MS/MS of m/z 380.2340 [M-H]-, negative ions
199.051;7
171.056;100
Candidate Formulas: C23H31N3O2 (-0.9 ppm), C14H33FN7O2P (-1.2 ppm), C16H36N3O5P (+5.3 ppm); 31 CHNOPSFCl formulas within 10 ppm
Formula: C23H31N3O2
Precursor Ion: C23H30N3O2-
Fragments: 199.051 C11H7N2O2-; 171.056 C10H7N2O-
Smiles: O=C(CCc1nc2ccccc2c(=O)[nH]1)N1CCCC1CCC1CCCCC1
Instrument: Bruker timsTOF Pro 2
Collision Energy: 60 eV
Ccs: 193.1
